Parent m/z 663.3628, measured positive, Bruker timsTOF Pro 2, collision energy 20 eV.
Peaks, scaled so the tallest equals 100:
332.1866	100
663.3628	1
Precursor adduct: [2M+H]+. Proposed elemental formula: C19H25NO4. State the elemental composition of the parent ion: C38H51N2O8+. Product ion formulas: 332.1866 C19H26NO4+.
